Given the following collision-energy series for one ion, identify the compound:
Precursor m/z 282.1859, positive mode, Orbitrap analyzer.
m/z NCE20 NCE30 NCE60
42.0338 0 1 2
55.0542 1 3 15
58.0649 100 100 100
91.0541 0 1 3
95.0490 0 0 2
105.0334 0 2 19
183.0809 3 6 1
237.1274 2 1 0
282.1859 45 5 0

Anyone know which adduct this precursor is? [M+H]+. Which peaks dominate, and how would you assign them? 105.0334 C7H5O+; 58.0649 C3H8N+; 55.0542 C4H7+. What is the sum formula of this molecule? C19H23NO. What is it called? Blarcamesine. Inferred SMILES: c1ccccc1C1(c2ccccc2)OCCC1CN(C)C.
